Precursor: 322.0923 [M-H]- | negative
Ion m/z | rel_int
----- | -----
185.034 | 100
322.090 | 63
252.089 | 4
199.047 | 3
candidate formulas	C8H20ClF2N5O2S (+0.5 ppm), C14H12F3N5O (+0.6 ppm), C16H18FNO3S (+1.3 ppm), C11H13N7O5 (+5.4 ppm), C12H18FNO8 (-6.4 ppm); 55 CHNOPSFCl formulas within 10 ppm
formula	C14H12F3N5O
fragments	252.089 C13H10N5O-, 199.047 C9H6F3N2-, 185.034 C8H4F3N2-
name	N-(1-methyl-1H-pyrazol-4-yl)-2-[2-(trifluoromethyl)-1H-1,3-benzodiazol-1-yl]acetamide
smiles	Cn1cc(NC(=O)Cn2c(C(F)(F)F)nc3ccccc32)cn1
instrument	Bruker timsTOF Pro 2
collision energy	20 eV
ccs	181.5
